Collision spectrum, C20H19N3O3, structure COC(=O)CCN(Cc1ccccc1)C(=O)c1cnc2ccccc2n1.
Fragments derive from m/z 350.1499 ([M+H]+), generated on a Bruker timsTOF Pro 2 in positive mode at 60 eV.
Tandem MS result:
n	Mass	intensity	label
1	65.0392	4
2	77.0390	16	C6H5+
3	91.0548	100	C7H7+
4	104.0500	29	C7H6N+
5	118.0660	11	C8H8N+
6	129.0457	4	C8H5N2+
7	131.0611	68	C8H7N2+
